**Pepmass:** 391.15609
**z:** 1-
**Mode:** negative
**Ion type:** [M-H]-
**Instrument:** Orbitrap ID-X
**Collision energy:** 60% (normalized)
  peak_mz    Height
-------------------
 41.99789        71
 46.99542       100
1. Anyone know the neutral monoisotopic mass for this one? 392.1637
2. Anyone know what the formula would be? C25H20N4O
3. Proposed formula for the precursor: C25H19N4O-
4. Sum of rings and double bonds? 18
